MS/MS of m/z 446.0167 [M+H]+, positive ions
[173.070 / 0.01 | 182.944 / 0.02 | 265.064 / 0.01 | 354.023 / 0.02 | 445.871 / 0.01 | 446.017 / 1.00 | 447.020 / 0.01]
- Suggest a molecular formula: C19H16BrN3O3S
- Proposed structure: CCS(=O)(=O)c1ccc(-c2ccc(NC(=O)c3ccccc3Br)cc2)nn1
- Instrument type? Orbitrap ID-X
- Which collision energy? 20% (normalized)
